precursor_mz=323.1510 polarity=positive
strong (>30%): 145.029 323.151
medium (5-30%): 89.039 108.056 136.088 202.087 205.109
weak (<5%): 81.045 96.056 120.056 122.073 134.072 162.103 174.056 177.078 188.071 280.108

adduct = [M+H]+
neutral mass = 322.1430
candidate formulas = C13H21F3N4S (-0.6 ppm), C10H20ClFN8O (+1.4 ppm), C18H18N4O2 (+2.3 ppm), C17H23ClN2O2 (-3.4 ppm); 39 CHNOPSFCl formulas within 10 ppm
formula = C18H18N4O2
fragments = 145.029 C9H5O2+, 136.088 C7H10N3+, 89.039 C7H5+
smiles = O=C(c1cc2ccccc2o1)N1CCCN(c2cccnn2)CC1
name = 1-(1-benzofuran-2-carbonyl)-4-(pyridazin-3-yl)-1,4-diazepane
instrument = Bruker timsTOF Pro 2
collision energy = stepped 20/40/60 eV
ccs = 171.6
